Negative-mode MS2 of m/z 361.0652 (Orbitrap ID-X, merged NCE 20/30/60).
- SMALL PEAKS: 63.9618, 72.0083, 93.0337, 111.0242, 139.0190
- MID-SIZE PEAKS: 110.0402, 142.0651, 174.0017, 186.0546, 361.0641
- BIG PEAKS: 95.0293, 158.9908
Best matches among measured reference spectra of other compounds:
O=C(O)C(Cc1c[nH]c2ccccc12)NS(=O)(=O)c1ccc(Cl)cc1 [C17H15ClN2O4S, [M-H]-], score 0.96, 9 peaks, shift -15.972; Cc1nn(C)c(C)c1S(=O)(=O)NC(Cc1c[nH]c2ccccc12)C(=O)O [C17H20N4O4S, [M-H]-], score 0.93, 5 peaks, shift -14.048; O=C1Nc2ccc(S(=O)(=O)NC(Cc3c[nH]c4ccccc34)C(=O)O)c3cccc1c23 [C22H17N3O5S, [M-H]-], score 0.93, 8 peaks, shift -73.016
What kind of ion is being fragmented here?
[M-H]-
If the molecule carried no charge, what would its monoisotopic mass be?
362.0737
Possible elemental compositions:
C11H18Cl2F2N4O3 (+0.2 ppm), C17H15FN2O4S (-3.3 ppm), C9H16F2N4O7S (+4.7 ppm); 71 CHNOPSFCl formulas within 5 ppm
Empirical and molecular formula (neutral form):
C17H15FN2O4S
Inferred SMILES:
O=C(O)C(Cc1c[nH]c2ccccc12)NS(=O)(=O)c1ccc(F)cc1
